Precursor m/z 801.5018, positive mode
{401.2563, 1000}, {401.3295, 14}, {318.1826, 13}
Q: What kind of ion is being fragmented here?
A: [2M+H]+
Q: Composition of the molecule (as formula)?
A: C22H32N4O3
Q: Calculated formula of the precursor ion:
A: C44H65N8O6+
Q: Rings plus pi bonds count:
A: 9
Q: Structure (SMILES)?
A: C1CN(C(=O)CC2Oc3ccccc3NC2=O)CCC1N1CCN(C(C)C)CC1
Q: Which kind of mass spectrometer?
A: Bruker timsTOF Pro 2
Q: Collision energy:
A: 20/40/60 eV combined
Q: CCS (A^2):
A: 274.9
